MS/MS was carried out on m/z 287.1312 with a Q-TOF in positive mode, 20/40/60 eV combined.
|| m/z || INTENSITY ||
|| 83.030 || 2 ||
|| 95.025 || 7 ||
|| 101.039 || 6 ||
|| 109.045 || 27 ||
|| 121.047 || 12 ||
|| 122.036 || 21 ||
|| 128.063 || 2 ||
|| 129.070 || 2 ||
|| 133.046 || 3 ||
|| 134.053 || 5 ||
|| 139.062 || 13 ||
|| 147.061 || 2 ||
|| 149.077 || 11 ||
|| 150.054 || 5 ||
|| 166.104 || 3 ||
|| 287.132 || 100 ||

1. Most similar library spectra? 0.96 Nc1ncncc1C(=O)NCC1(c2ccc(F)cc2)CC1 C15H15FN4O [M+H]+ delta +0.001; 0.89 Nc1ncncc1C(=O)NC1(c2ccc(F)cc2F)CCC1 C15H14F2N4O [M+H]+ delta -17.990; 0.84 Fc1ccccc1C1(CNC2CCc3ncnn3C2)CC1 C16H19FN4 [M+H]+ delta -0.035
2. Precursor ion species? [M+H]+
3. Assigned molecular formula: C15H15FN4O
4. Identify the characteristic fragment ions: 109.045 = fluorobenzyl
5. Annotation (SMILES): Nc1ncncc1C(=O)NCC1(c2cccc(F)c2)CC1
